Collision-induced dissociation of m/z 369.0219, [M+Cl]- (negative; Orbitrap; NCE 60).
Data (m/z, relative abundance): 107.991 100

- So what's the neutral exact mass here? 334.0524
- Deduce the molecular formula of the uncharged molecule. C17H10N4O2S
- Fragment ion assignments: 107.991 C5H2NS-
- What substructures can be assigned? amide; nitrile; benzene ring; furan; thiophene; imidazole
- Structure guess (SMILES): c1coc(-c2nc3ccc(NC(=O)c4sccc4C#N)cc3[nH]2)c1
